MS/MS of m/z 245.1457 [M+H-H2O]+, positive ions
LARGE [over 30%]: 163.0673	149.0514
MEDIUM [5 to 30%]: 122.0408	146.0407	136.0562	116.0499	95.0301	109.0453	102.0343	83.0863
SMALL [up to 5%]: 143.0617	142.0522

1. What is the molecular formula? C15H19FN2O
2. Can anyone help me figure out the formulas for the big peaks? 163.0673 C9H8FN2+, 149.0514 C8H6FN2+, 146.0407 C9H5FN+, 136.0562 C8H7FN+, 122.0408 C7H5FN+
3. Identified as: 2-[(2-cyclohexyl-2-hydroxyethyl)amino]-6-fluorobenzonitrile
4. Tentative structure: N#Cc1c(F)cccc1NCC(O)C1CCCCC1
5. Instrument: Bruker timsTOF Pro 2
6. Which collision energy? 40 eV
7. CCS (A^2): 163.5
